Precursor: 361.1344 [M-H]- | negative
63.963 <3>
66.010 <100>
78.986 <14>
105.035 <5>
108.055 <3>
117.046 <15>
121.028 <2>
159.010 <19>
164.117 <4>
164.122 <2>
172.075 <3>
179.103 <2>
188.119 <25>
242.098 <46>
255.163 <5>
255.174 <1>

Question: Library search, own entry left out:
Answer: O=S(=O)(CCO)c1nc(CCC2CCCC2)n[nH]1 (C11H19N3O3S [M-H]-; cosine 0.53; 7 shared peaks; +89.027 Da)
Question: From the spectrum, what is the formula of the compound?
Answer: C17H22N4O3S
Question: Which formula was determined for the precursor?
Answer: C17H21N4O3S-
Question: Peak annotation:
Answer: 242.098 C10H16N3O2S-; 117.046 C7H5N2-; 66.010 C2N3-
Question: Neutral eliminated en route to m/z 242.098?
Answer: C7H5NO
Question: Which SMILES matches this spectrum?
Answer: O=C(CS(=O)(=O)c1nc(CCC2CCCC2)n[nH]1)Nc1ccccc1
Question: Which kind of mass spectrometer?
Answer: Bruker timsTOF Pro 2
Question: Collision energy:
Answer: 60 eV
Question: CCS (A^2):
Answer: 188.5
